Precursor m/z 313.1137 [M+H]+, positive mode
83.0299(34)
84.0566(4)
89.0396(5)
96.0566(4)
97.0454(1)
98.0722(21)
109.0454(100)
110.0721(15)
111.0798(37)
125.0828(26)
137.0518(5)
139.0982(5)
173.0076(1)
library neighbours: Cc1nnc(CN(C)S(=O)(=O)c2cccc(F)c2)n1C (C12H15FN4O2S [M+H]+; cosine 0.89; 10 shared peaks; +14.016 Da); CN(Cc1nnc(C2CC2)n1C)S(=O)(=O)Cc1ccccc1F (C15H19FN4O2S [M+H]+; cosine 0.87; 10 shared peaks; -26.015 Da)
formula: C13H17FN4O2S
fragments: 139.0982 C6H11N4+, 109.0454 C7H6F+, 98.0722 C4H8N3+
diagnostic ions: 109.0454 = fluorobenzyl
smiles: Fc1ccc(C)cc1S(=O)(=O)N(C)Cc1nnc(C)n1C
name: N-[(4,5-dimethyl-4H-1,2,4-triazol-3-yl)methyl]-2-fluoro-N,5-dimethylbenzene-1-sulfonamide
instrument: Bruker timsTOF Pro 2
collision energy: 60 eV
ccs: 168.0
